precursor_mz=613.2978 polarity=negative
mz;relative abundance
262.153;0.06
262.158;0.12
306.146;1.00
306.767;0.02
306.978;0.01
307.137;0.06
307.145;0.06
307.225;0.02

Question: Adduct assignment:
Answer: [2M-H]-
Question: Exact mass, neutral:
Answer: 307.1532
Question: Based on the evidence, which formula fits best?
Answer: C15H21N3O4
Question: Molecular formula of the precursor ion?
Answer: C30H41N6O8-
Question: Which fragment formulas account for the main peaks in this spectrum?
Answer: 306.146 C15H20N3O4-
Question: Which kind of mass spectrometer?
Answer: Bruker timsTOF Pro 2
Question: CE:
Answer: 20/40/60 eV combined
Question: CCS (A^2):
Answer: 265.7
